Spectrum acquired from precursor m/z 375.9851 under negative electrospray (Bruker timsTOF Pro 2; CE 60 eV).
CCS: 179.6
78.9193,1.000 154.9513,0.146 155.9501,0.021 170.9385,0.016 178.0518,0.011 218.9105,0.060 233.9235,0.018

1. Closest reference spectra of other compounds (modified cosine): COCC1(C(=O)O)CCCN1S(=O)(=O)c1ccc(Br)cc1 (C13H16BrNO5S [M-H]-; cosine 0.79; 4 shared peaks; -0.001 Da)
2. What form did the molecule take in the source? [M-H]-
3. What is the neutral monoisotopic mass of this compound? 376.9933
4. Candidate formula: C13H16BrNO5S
5. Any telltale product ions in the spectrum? 78.9193 = bromide
6. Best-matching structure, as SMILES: O=C(O)c1ccc(S(=O)(=O)NCC2CCCOC2)c(Br)c1
